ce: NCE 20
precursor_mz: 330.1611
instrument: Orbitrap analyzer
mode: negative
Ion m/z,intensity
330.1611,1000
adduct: [M-H]-
neutral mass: 331.1685
formula: C21H21N3O
